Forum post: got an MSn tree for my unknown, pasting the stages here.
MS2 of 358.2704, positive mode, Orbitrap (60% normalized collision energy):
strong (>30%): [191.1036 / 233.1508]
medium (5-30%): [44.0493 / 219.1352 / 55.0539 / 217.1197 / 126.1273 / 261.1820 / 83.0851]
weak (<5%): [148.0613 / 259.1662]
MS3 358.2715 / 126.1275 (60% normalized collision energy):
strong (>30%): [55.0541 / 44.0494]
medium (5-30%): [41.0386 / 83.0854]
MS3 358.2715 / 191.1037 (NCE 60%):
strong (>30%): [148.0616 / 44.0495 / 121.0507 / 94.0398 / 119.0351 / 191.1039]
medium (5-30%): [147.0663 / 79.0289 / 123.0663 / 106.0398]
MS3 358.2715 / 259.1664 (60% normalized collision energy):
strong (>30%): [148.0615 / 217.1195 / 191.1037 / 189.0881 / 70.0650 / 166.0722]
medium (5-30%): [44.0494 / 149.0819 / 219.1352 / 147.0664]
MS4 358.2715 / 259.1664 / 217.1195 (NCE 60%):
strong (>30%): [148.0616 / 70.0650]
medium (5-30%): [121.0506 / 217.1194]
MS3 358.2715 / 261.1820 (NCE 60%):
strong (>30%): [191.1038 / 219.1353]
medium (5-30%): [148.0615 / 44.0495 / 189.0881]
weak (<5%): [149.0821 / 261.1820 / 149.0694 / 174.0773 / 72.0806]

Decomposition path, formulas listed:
C19H32N7+, minus C11H16N6 gives C8H16N+
C19H32N7+, minus C11H21N gives C8H11N6+
C19H32N7+, minus C6H13N gives C13H19N6+, minus C3H6 gives C10H13N6+
C19H32N7+, minus C6H11N gives C13H21N6+
Q: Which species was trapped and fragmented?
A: [M+H]+
Q: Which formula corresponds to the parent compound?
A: C19H31N7
Q: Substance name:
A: 6-(4-CYCLOHEXYLPIPERAZIN-1-YL)-1-METHYL-N-(PROPAN-2-YL)-1H-PYRAZOLO[3,4-D]PYRIMIDIN-4-AMINE
Q: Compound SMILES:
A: CC(C)Nc1nc(N2CCN(C3CCCCC3)CC2)nc2c1cnn2C
